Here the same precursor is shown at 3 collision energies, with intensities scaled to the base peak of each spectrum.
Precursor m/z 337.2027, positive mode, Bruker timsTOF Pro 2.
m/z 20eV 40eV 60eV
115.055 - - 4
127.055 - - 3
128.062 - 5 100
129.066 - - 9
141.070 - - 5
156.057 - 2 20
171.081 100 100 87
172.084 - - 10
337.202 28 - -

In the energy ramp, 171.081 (C12H11O+) starts as the base peak and 128.062 (C10H8+) ends as it.
ADDUCT	[M+H]+
FRAGMENTS	171.081 C12H11O+; 128.062 C10H8+
FORMULA	C20H24N4O
SMILES	n1(C)cnnc1C1CCN(Cc2ccc3cc(OC)ccc3c2)CC1
NAME	1-[(6-methoxynaphthalen-2-yl)methyl]-4-(4-methyl-4H-1,2,4-triazol-3-yl)piperidine
